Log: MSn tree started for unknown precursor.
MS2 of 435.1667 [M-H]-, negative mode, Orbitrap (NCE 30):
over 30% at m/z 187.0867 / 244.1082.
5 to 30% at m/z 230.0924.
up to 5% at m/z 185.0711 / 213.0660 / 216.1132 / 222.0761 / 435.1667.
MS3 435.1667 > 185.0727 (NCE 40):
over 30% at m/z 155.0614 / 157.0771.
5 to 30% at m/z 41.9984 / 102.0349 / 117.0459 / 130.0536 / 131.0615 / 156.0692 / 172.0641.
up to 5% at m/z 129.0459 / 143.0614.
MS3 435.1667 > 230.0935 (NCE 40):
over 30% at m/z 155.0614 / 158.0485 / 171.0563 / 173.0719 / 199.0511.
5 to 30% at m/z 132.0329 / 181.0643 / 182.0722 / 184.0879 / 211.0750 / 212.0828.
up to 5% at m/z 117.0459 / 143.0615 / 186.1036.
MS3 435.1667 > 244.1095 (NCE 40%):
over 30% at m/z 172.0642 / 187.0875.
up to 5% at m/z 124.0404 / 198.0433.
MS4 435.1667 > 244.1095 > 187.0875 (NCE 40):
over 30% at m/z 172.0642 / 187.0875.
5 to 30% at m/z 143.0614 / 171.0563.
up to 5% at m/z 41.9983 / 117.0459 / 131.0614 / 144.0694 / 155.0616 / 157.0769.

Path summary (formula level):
C23H23N4O5- -(C12H14N2O4)-> C11H9N2O-
C23H23N4O5- -(C11H11NO3)-> C12H12N3O2-
C23H23N4O5- -(C10H9NO3)-> C13H14N3O2- -(C2H3NO)-> C11H11N2O-
FORMULA	C23H24N4O5
SMILES	CCOC(=O)c1cccc(NC(=O)Cn2c(=O)c(CCC(=O)NC)nc3ccccc32)c1
NAME	ETHYL 3-(2-{3-[2-(METHYLCARBAMOYL)ETHYL]-2-OXO-1,2-DIHYDROQUINOXALIN-1-YL}ACETAMIDO)BENZOATE
